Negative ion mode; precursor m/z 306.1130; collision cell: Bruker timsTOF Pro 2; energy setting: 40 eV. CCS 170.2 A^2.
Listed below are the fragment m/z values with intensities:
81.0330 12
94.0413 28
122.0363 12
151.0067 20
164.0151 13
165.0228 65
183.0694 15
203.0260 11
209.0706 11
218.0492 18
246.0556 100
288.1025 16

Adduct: [M-H]-
Formula: C14H18ClN5O
Smiles: CCCNc1ccc(Cl)cc1NC(=O)CCc1nnc[nH]1
Name: N-[5-chloro-2-(propylamino)phenyl]-3-(4H-1,2,4-triazol-3-yl)propanamide
